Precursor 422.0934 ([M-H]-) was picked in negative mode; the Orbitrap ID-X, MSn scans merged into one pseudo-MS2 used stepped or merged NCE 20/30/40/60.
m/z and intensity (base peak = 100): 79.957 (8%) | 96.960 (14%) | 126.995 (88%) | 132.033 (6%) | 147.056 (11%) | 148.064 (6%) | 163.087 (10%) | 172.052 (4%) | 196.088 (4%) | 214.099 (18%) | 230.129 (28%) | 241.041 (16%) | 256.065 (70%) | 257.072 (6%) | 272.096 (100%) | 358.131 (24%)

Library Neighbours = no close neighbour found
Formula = C19H22ClN3O4S
Precursor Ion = C19H21ClN3O4S-
Neutral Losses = O2S (sulfur dioxide) to 358.131
Smiles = Cc1cc2c(cc1NC(=O)C(C)(C)Oc1ccc(Cl)cc1)N(C)S(=O)(=O)N2C
